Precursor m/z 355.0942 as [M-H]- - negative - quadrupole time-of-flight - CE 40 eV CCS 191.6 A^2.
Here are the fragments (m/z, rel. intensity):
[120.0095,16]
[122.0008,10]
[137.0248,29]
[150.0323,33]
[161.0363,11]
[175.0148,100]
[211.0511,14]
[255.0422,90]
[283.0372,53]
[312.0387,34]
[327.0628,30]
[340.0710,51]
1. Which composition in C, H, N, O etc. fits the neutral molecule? C18H16N2O6
2. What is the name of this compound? 8-methoxy-N-(3-methyl-2-oxo-2,3-dihydro-1,3-benzoxazol-6-yl)-2,3-dihydro-1,4-benzodioxine-6-carboxamide
3. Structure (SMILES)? COc1cc(C(=O)Nc2ccc3c(c2)oc(=O)n3C)cc2c1OCCO2
